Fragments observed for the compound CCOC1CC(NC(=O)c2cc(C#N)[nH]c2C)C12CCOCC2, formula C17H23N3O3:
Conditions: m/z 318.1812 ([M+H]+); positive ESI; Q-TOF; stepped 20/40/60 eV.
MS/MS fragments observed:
strong (>30%): 133.040 [C7H5N2O+] 140.107 [C8H14NO+]
medium (5-30%): 93.071 [C7H9+] 105.045 [C6H5N2+] 122.097 [C8H12N+] 123.081 [C8H11O+] 186.149 [C10H20NO2+] 272.140 [C15H18N3O2+] 318.182 [C17H24N3O3+]
weak (<5%): 77.039 [C6H5+] 78.034 [C5H4N+] 95.086 [C7H11+]
